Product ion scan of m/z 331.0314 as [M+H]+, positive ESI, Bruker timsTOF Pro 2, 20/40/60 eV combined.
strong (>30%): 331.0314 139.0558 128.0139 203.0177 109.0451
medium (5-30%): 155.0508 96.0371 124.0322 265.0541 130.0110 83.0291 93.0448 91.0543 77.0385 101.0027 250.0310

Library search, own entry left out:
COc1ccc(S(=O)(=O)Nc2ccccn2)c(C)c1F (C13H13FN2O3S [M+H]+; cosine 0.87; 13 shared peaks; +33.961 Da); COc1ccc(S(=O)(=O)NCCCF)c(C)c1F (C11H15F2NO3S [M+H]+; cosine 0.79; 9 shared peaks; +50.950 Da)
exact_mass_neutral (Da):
330.0241
Which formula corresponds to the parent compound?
C13H12ClFN2O3S
Fragment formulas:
203.0177 C8H8FO3S+, 139.0558 C8H8FO+, 109.0451 C7H6F+, 101.0027 C7HO+, 96.0371 C6H5F+, 93.0448 C5H5N2+, 91.0543 C7H7+, 77.0385 C6H5+
Which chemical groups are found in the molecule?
methoxy, sulfonamide, benzene ring, pyridine, aryl fluoride, aryl chloride
Annotated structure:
COc1ccc(S(=O)(=O)Nc2ncccc2Cl)c(C)c1F
